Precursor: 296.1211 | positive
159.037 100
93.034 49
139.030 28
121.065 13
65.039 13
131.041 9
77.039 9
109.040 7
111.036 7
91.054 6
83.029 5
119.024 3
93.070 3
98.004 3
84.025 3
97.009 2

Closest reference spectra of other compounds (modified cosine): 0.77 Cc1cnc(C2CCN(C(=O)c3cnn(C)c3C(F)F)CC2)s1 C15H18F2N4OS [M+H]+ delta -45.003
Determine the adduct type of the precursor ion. [M+H-CH3OH]+
State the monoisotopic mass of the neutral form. 327.1394
Assigned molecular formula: C15H19F2N3O3
Please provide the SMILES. C1CC2CC1C(C(=O)OC)C2NC(=O)c1cnn(C)c1C(F)F
Instrument: Bruker timsTOF Pro 2
Which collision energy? 60 eV
CCS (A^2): 160.5
